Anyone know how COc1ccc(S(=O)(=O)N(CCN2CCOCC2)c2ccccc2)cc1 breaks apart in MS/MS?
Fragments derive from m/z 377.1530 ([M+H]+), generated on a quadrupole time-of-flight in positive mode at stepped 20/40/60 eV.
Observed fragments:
pk 100.077 714 = C5H10NO+
pk 114.092 219 = C6H12NO+
pk 155.017 29 = C7H7O2S+
pk 171.012 23 = C7H7O3S+
pk 206.142 25 = C12H18N2O+
pk 290.085 37 = C15H16NO3S+
pk 377.154 1000 = C19H25N2O4S+
